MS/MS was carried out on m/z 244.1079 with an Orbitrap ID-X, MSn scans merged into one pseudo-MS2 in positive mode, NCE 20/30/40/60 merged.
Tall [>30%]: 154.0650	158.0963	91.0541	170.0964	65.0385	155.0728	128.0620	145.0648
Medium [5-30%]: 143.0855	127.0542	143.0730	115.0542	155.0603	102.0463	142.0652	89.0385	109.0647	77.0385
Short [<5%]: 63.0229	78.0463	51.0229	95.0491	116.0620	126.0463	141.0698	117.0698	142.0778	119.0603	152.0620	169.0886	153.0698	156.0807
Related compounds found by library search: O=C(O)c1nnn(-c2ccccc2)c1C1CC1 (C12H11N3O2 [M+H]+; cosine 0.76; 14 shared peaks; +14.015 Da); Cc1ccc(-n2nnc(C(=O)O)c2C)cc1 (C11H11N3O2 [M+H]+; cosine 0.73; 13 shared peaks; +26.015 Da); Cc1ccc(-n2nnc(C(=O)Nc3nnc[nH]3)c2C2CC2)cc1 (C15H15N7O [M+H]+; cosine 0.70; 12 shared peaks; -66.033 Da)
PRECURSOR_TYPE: [M+H]+
Top-ranked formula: C13H13N3O2
Structural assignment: OC(=O)c1nnn(-c2ccc(C)cc2)c1C1CC1
